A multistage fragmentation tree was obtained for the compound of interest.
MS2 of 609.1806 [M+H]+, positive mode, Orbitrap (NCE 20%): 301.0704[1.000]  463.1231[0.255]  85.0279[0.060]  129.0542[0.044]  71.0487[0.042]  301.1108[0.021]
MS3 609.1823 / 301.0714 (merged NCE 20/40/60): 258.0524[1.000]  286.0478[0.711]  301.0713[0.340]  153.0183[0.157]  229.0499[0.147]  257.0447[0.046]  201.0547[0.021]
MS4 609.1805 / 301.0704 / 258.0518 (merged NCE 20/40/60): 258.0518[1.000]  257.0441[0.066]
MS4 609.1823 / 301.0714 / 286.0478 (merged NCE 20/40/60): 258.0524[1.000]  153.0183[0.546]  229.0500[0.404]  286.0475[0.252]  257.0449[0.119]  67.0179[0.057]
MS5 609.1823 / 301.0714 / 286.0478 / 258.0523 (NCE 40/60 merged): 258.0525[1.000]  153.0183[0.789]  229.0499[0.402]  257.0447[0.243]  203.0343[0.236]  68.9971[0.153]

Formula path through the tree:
C28H33O15+, minus C12H20O9 gives C16H13O6+, minus C2H3O gives C14H10O5+
C28H33O15+, minus C12H20O9 gives C16H13O6+, minus CH3 gives C15H10O6+, minus CO gives C14H10O5+
1. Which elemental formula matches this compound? C28H32O15
2. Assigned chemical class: Flavonoid glycosides
3. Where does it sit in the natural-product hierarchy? Shikimates and Phenylpropanoids > Flavonoids
4. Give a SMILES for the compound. COc1ccc(-c2cc(=O)c3c(O)cc(OC4OC(COC5OC(C)C(O)C(O)C5O)C(O)C(O)C4O)cc3o2)cc1O
5. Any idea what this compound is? diosmin
